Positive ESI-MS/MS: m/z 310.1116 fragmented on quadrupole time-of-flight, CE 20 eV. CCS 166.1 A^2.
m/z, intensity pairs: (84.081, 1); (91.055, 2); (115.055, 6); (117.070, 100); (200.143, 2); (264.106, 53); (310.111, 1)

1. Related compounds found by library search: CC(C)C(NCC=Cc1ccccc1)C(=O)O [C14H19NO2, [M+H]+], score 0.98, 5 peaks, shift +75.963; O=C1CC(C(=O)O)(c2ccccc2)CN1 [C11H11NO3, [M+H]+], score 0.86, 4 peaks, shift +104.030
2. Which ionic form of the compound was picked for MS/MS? [M+H]+
3. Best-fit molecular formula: C15H19NO4S
4. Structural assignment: CC1CCC(C(=O)O)N1S(=O)(=O)C1CC1c1ccccc1
